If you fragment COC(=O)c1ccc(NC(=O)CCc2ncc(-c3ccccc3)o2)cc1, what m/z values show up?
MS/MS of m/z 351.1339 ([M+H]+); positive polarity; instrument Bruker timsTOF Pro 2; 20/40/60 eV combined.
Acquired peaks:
strong (above 30% of base peak): 103.0554,158.0609 [C10H8NO+],200.0719 [C12H10NO2+]. medium (5-30%): 351.1352 [C20H19N2O4+]. weak (below 5%): 77.0400 [C6H5+],105.0346 [C7H5O+],117.0710,333.1244 [C20H17N2O3+].
